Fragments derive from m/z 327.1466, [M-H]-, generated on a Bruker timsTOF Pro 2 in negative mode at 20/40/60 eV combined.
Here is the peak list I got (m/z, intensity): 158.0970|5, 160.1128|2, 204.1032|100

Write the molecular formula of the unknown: C17H20N4O3. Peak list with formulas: 204.1032 C12H14NO2-, 158.0970 C11H12N-. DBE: 10. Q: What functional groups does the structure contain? carboxylic acid; urea; benzene ring; piperidine; pyrazole. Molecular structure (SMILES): Cn1cc(NC(=O)N2CCC(c3ccccc3C(=O)O)CC2)cn1.
